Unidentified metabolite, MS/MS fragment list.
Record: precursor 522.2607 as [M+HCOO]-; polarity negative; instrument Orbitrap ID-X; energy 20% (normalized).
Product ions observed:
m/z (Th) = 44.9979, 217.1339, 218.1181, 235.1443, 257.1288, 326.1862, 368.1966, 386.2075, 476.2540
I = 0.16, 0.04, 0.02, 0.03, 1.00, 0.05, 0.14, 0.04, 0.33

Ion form [M+HCOO]-; neutral M computed as 522.2607 - 44.9982 = 477.2625.
Of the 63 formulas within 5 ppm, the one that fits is C28H35N3O4 (-0.5 ppm, RDBE 13).
Peak-by-peak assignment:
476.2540 C28H34N3O4-, loss of formic acid from the adduct (CH2O2)
386.2075 C21H28N3O4-, loss of C8H8O2
368.1966 C21H26N3O3-, loss of C8H10O3
326.1862 C19H24N3O2-, loss of C10H12O4
257.1288 C15H17N2O2-, loss of C14H19NO4
217.1339 C13H17N2O-, loss of C16H19NO5
Parts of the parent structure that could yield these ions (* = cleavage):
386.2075 *NC(=O)C1(N(C(=O)c2ccc(OC)cc2)C2CCCC2)CCN(C(C)=O)CC1
368.1966 *C(=O)N(C1CCCC1)C1(C(=O)NCc2ccccc2)CCN(C(C)=O)CC1
257.1288 *C1(C(=O)NCc2ccccc2)CCN(C(C)=O)CC1
217.1339 *N1CCC(*)(C(=O)NCc2ccccc2)CC1
Here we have 1-ACETYL-N-BENZYL-4-(N-CYCLOPENTYL4-METHOXYBENZAMIDO)PIPERIDINE-4-CARBOXAMIDE, C28H35N3O4, whose SMILES is C(NC(=O)C1(N(C(=O)c2ccc(OC)cc2)C2CCCC2)CCN(C(C)=O)CC1)c1ccccc1.
